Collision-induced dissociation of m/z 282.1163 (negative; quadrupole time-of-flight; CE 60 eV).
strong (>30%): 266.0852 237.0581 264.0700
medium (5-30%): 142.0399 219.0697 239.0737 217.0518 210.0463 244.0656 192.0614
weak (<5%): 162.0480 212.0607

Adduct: [M-H]-
Precursor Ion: C15H13FN5-
Formula: C15H14FN5
Rdbe: 11
Groups: aniline nitrogen, benzene ring, pyridine, pyrimidine, aryl fluoride
Smiles: c1cc(Nc2ncnc3c(F)cccc23)cnc1N(C)C
